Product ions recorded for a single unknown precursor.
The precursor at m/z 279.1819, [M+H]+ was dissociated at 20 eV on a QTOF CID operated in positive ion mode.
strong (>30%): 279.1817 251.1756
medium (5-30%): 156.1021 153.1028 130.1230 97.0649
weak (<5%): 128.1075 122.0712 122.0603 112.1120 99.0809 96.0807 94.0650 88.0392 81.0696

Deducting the [M+H]+ adduct from the precursor gives 279.1819 - 1.0073 = 278.1746 Da.
7 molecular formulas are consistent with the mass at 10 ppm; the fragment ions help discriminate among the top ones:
C14H22N4O2 +1.2 ppm, 100%
C11H23FN4O3 -2.9 ppm, 90%
C12H27N2O3P -4.7 ppm, 91%
Fragment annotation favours C14H22N4O2, with a +1.2 ppm error and RDBE of 6.
Interpreting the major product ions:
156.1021 C8H14NO2+, loss of C6H9N3
130.1230 C7H16NO+, loss of C7H7N3O
128.1075 C7H14NO+, loss of C7H9N3O
122.0603 C7H8NO+, loss of C7H15N3O
97.0649 C6H9O+, loss of C8H14N4O
Substructures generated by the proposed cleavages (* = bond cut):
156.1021 *C(=O)N(C)CC1CCCCO1
130.1230 *N(C)CC1CCCCO1
128.1075 *N(C)CC1CCCCO1
97.0649 *CC1CCCCO1
Identification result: N-methyl-N-[(oxan-2-yl)methyl]-4,5,6,7-tetrahydro-1H-1,2,3-benzotriazole-5-carboxamide (C14H22N4O2) with SMILES CN(CC1CCCCO1)C(=O)C1CCc2[nH]nnc2C1.
